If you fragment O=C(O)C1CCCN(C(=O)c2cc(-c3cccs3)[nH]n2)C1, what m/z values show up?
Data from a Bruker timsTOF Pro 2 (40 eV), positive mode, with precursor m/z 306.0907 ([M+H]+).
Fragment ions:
177.013 1.00 (C8H5N2OS+)
149.018 0.02 (C7H5N2S+)
122.008 0.07
121.011 0.17
112.077 0.02 (C6H10NO+)
97.011 0.05
84.082 0.03 (C5H10N+)
CCS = 169.1
